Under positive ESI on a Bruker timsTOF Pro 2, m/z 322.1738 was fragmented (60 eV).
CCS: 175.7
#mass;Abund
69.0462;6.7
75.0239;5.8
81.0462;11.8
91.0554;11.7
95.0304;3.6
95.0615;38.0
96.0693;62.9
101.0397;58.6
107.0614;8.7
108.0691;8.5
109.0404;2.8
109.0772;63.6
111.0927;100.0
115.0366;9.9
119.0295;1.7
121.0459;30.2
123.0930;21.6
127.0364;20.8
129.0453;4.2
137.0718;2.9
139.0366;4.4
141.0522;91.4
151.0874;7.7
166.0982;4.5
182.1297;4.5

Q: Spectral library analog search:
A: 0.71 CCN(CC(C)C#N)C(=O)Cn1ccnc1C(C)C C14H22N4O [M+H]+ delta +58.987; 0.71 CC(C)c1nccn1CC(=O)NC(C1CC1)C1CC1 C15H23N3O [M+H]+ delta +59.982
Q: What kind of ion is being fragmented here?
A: [M+H]+
Q: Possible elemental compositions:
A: C15H26F2NO2P (-1.2 ppm), C12H27N5OS2 (+2.6 ppm), C17H24FN3S (-3.0 ppm), C17H21F2N3O (+3.9 ppm), C12H21F6N3 (+8.0 ppm); 26 CHNOPSFCl formulas within 10 ppm
Q: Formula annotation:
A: C17H21F2N3O
Q: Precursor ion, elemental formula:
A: C17H22F2N3O+
Q: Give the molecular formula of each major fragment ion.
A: 141.0522 C8H7F2+, 111.0927 C6H11N2+, 96.0693 C5H8N2+
Q: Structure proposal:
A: CC(C)c1nccn1CC(=O)N(C)C(C)c1ccc(F)c(F)c1
Q: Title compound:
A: N-[1-(3,4-difluorophenyl)ethyl]-N-methyl-2-[2-(propan-2-yl)-1H-imidazol-1-yl]acetamide
